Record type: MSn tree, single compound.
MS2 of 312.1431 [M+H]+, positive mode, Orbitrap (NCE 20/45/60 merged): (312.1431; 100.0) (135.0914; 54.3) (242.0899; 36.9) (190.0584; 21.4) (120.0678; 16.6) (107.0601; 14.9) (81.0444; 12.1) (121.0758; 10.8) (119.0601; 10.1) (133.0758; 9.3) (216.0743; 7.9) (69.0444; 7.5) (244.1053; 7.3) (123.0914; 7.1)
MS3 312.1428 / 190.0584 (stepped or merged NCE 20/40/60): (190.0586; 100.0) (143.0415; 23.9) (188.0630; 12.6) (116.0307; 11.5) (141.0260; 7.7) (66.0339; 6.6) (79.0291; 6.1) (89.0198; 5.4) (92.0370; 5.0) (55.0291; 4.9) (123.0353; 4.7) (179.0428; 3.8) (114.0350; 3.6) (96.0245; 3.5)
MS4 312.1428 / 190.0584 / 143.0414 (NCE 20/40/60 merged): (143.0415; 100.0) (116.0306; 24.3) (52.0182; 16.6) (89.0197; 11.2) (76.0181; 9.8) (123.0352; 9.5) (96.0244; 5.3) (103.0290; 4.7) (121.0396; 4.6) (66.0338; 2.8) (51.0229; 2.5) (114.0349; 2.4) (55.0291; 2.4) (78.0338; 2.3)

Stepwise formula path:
C14H17F3N5+, minus C7H10N2 gives C7H7F3N3+, minus CH2FN gives C6H5F2N2+
FORMULA	C14H16F3N5
SMILES	Cc1cc(C(F)(F)F)nc(N2CCC(c3ncc[nH]3)CC2)n1
